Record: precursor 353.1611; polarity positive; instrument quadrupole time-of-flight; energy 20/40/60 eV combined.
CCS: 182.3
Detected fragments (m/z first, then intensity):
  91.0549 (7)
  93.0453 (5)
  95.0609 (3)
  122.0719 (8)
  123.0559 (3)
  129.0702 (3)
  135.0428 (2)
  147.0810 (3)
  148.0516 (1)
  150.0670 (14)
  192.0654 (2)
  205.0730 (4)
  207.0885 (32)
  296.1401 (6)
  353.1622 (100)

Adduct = [M+H]+
Formula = C19H20N4O3
Smiles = Cn1c(=O)c2cc(NC(=O)CCCc3ccccc3)cnc2n(C)c1=O
Name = N-{1,3-dimethyl-2,4-dioxo-1H,2H,3H,4H-pyrido[2,3-d]pyrimidin-6-yl}-4-phenylbutanamide
